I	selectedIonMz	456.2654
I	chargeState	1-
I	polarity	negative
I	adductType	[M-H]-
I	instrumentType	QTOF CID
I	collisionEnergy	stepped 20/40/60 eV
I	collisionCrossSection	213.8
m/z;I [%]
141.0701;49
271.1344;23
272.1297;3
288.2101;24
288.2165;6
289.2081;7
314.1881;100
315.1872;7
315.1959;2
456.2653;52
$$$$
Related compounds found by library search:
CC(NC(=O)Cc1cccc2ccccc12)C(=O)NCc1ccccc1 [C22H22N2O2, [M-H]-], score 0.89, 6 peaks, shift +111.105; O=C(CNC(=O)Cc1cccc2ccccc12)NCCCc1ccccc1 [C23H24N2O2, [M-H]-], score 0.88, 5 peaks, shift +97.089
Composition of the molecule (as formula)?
C29H35N3O2
Which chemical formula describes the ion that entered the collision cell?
C29H34N3O2-
Give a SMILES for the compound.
CC(C)C(NC(=O)Cc1cccc2ccccc12)C(=O)NC1CCN(Cc2ccccc2)CC1
